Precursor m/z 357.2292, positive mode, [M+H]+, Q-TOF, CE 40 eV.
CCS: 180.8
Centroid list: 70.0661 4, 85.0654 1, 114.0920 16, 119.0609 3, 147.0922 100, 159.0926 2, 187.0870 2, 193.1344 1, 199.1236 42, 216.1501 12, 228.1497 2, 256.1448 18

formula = C20H28N4O2
diagnostic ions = 70.0661 = pyrrolinium (proline/pyrrolidine immonium)
rdbe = 9
groups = amide, secondary amine, benzene ring, pyrrolidine, imidazole
smiles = c12ccccc1nc(C1CCCN1C(=O)CNCC1CCCO1)n2CC
